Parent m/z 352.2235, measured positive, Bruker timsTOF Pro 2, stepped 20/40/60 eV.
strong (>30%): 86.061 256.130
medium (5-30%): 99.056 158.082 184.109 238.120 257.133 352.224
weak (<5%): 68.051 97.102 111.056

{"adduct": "[M+H]+", "formula": "C18H29N3O4", "groups": "amide, alcohol, pyrrolidine", "smiles": "CCc1nnc(C2CC(O)CN2C(=O)C(C)OC2CCCCCC2)o1"}
